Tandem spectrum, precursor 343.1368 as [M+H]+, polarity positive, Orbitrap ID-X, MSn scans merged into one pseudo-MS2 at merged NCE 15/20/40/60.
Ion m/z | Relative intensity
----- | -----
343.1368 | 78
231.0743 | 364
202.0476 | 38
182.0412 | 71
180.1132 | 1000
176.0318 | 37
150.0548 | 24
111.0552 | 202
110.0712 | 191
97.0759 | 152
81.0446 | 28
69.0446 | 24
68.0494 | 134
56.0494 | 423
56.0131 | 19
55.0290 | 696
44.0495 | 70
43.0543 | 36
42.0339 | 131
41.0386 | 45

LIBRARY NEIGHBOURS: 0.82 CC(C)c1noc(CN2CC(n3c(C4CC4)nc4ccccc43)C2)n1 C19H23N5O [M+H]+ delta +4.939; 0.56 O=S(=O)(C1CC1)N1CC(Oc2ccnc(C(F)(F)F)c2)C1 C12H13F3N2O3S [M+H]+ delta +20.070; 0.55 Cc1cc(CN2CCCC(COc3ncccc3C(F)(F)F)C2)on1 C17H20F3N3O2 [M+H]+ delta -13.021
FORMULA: C15H17F3N4O2
RDBE: 8
SMILES: CC(C)c1noc(CN2CC(Oc3ccnc(C(F)(F)F)c3)C2)n1
